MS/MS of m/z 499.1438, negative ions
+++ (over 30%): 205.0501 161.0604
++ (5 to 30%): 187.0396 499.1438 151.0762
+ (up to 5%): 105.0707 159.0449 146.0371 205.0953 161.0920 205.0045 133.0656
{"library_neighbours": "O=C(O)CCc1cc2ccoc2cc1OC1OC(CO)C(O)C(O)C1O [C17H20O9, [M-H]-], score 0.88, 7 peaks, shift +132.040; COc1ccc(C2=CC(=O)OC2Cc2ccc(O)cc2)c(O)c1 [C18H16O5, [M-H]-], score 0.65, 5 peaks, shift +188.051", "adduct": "[M-H]-", "formula": "C22H28O13", "fragments": "205.0501 C11H9O4-, 187.0396 C11H7O3-, 161.0604 C10H9O2-", "class": "Carbohydrates and carbohydrate conjugates", "groups": "carboxylic acid; alcohol; glycoside; benzene ring; furan", "smiles": "O=C(O)CCc1cc2ccoc2cc1OC1OC(COC2OCC(O)(CO)C2O)C(O)C(O)C1O", "instrument": "Orbitrap ID-X", "collision_energy": "merged NCE 20/30/60"}
